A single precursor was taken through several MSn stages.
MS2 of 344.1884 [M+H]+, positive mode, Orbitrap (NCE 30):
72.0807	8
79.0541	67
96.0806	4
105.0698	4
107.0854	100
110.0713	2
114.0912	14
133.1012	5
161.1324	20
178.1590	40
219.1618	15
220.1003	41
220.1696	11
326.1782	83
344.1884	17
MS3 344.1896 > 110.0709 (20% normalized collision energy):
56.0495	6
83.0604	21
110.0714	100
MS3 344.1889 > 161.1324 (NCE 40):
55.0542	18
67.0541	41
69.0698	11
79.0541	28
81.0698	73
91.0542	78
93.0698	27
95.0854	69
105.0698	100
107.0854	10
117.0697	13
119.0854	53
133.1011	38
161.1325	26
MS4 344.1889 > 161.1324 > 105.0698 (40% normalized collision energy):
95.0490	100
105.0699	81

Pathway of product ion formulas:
C17H30NO4S+ -(C5H13NO4S)-> C12H17+ -(C4H8)-> C8H9+
{"formula": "C17H29NO4S", "smiles": "CC(C)S(=O)(=O)CC(=O)N1CC(C)(C)OC2(CC3CCC2C3)C1"}
